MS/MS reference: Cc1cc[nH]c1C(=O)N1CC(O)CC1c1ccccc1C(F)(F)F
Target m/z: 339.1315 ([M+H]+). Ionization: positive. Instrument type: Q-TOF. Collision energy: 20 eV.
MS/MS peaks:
# DOMINANT (above 30% of base peak)
232.0949 [C11H13F3NO+] 319.1259 [C17H17F2N2O2+] 339.1322 [C17H18F3N2O2+]
# INTERMEDIATE (5-30%)
108.0451 173.0581 [C9H8F3+] 192.0825 [C11H11FNO+] 214.0845 [C11H11F3N+] 258.0741 [C12H11F3NO2+]
